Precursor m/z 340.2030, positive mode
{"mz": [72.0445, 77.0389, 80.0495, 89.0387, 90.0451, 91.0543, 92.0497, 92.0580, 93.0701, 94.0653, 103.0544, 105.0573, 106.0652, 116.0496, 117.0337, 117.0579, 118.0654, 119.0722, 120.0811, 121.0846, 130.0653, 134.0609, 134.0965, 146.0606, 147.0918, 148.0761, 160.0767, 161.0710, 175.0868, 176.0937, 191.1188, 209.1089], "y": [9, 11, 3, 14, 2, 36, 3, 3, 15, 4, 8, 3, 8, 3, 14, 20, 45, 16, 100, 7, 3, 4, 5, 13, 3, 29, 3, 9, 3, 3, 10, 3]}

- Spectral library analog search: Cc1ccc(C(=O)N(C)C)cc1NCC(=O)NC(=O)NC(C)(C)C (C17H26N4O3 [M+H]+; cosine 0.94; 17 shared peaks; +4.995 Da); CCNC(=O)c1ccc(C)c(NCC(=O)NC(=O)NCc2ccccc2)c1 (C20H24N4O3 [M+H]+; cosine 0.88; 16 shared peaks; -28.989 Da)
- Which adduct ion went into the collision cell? [M+H]+
- Anyone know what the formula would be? C20H25N3O2
- Exercise: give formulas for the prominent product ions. 148.0761 C9H10NO+, 120.0811 C8H10N+, 118.0654 C8H8N+, 117.0579 C8H7N+, 117.0337 C8H5O+, 93.0701 C7H9+, 91.0543 C7H7+, 89.0387 C7H5+
- Functional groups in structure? amide; aniline nitrogen; benzene ring
- Propose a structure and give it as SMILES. CCc1ccccc1NC(=O)CNc1cc(C(=O)N(C)C)ccc1C
- Instrument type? Bruker timsTOF Pro 2
- CE: 60 eV
- CCS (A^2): 182.0
